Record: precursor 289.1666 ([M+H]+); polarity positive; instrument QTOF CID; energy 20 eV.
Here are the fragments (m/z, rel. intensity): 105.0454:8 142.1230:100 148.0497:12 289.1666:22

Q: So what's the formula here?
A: C15H20N4O2
Q: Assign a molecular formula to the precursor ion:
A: C15H21N4O2+
Q: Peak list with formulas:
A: 148.0497 C7H6N3O+, 142.1230 C8H16NO+
Q: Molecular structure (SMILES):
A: CCC1CN(C(C)c2nc(-c3ccncc3)no2)CCO1
Q: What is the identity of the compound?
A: 2-ethyl-4-{1-[3-(pyridin-4-yl)-1,2,4-oxadiazol-5-yl]ethyl}morpholine
